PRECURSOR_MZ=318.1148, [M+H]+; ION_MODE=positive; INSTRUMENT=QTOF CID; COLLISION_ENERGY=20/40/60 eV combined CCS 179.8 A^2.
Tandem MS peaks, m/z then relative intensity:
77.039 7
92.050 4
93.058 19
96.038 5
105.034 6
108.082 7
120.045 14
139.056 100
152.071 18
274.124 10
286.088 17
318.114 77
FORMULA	C17H16FNO4
SMILES	COC(=O)c1ccc(NC(=O)Cc2ccc(OC)c(F)c2)cc1
NAME	methyl 4-[2-(3-fluoro-4-methoxyphenyl)acetamido]benzoate
